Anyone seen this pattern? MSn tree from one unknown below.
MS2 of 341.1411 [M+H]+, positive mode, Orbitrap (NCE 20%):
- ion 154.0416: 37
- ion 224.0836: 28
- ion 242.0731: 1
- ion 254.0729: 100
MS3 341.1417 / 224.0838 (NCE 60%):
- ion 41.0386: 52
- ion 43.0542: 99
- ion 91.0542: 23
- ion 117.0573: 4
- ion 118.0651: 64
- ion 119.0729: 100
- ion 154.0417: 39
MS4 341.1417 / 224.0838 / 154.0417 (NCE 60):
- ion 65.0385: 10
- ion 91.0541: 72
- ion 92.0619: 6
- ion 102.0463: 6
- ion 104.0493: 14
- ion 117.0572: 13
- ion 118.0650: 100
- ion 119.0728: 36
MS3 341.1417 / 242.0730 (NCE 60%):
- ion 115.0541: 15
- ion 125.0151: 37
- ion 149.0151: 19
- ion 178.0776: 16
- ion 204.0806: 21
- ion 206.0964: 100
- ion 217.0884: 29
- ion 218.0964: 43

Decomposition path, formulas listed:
C20H22ClN2O+, minus C8H7N gives C12H15ClNO+, minus C4H6O gives C8H9ClN+
C20H22ClN2O+, minus C5H9NO gives C15H13ClN+
formula: C20H21ClN2O
class: Indoles
smiles: c1ccc(Cl)c(C(CNC(=O)C(C)C)c2c[nH]c3ccccc23)c1
